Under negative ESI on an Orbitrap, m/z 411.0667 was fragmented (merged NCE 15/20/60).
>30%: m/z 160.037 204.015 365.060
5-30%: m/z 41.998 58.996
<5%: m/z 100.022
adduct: [M+HCOO]-
formula: C14H17F3N2O2S2
neutral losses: CH2O2 (formic acid from the adduct) to 365.060
diagnostic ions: 41.998 = cyanate
name: 1-[(6-Hydroxy-1,4-dithiepan-6-yl)methyl]-3-[4-(trifluoromethyl)phenyl]urea
smiles: O=C(NCC1(O)CSCCSC1)Nc1ccc(C(F)(F)F)cc1
